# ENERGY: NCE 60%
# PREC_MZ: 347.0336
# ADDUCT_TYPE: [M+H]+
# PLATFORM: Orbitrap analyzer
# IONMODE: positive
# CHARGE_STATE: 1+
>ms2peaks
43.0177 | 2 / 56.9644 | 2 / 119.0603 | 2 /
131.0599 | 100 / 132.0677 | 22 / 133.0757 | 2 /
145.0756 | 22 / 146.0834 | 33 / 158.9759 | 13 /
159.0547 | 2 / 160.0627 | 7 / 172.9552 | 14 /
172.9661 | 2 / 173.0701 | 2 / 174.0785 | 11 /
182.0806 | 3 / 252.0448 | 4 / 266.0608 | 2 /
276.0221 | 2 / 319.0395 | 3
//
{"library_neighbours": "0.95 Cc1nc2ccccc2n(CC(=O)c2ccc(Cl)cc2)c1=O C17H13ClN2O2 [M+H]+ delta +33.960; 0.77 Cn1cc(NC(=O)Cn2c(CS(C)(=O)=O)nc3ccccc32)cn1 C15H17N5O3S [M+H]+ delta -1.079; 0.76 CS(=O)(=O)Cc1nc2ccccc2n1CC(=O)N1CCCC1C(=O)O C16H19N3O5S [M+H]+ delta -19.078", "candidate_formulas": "C9H8F5N4O3P (+2.6 ppm), C17H12Cl2N2O2 (-3.6 ppm), C12H9ClF2N4O4 (-5.0 ppm); 74 CHNOPSFCl formulas within 5 ppm", "formula": "C17H12Cl2N2O2", "fragments": "146.0834 C9H10N2+; 145.0756 C9H9N2+; 131.0599 C8H7N2+", "rdbe": "12", "smiles": "Cc1nc2ccccc2nc1OCC(=O)c1ccc(Cl)c(Cl)c1", "name": "1-(3,4-dichlorophenyl)-2-[(3-methyl-2-quinoxalinyl)oxy]ethanone"}
